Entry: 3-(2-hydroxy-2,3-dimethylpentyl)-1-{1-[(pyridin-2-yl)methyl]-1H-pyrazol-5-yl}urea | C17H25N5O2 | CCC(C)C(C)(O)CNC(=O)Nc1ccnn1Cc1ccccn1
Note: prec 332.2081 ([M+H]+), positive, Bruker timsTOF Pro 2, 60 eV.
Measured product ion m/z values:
peak 92.0496 / 100 <C6H6N+>
peak 107.0603 / 10
peak 131.0609 / 7
peak 80.0497 / 6 <C5H6N+>
peak 201.0769 / 5 <C10H9N4O+>
peak 96.0559 / 4 <C4H6N3+>
peak 118.0531 / 3
Ion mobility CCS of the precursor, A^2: 182.2
